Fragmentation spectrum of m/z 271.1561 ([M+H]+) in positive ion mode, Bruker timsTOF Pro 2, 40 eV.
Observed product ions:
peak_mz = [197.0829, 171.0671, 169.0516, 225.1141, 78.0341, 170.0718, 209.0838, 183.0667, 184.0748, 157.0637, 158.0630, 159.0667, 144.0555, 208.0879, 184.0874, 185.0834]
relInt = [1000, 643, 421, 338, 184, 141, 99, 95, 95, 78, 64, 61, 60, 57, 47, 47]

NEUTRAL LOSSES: C2H6O (ethanol) to 225.1141
FORMULA: C15H18N4O
SMILES: CCOC1CCCN(c2nc3ccccn3c2C#N)C1
